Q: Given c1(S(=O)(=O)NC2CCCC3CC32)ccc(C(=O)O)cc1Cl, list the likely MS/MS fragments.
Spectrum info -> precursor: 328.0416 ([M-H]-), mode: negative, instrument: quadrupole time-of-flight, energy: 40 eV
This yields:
mz:111.0006 ab:21
mz:126.0113 ab:50
mz:152.0268 ab:15
mz:174.0593 ab:20
mz:174.9623 ab:58
mz:189.9736 ab:82
mz:220.0907 ab:23
mz:284.0526 ab:100
